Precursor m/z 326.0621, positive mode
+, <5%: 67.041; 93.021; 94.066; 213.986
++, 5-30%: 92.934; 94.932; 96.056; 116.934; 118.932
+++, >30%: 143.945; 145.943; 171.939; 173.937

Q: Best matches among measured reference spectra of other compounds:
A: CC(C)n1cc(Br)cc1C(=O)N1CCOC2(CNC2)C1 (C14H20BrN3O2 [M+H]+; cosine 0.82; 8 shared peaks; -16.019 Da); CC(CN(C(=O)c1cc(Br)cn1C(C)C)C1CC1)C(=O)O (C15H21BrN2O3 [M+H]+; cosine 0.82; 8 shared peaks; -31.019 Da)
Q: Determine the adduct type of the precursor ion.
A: [M+H]+
Q: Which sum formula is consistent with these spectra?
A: C12H16BrN5O
Q: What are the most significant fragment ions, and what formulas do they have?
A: 171.939 C5H3BrNO+, 143.945 C4H3BrN+, 96.056 C4H6N3+
Q: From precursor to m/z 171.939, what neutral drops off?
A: C7H14N4
Q: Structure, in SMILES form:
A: Cc1nc(CNC(=O)c2cc(Br)cn2C(C)C)n[nH]1
Q: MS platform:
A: Bruker timsTOF Pro 2
Q: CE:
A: 60 eV
Q: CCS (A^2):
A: 173.3
